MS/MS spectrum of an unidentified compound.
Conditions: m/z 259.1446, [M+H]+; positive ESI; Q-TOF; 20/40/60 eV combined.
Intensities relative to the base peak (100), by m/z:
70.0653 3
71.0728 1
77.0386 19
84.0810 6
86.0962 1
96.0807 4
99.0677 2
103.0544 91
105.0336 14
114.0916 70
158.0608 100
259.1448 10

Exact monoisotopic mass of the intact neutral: 258.1368
State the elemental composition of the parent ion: C15H19N2O2+
Fragmentation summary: 158.0608 C10H8NO+, 114.0916 C6H12NO+, 96.0807 C6H10N+, 84.0810 C5H10N+, 77.0386 C6H5+, 70.0653 C4H8N+
Which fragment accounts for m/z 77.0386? C6H5+
The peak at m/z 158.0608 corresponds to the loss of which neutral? C5H11NO
Which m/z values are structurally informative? 77.0386 = phenyl
What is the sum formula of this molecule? C15H18N2O2
Unsaturation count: 8
Functional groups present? tertiary amine, benzene ring, morpholine
Deduced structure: CC1CN(Cc2ncc(-c3ccccc3)o2)CCO1
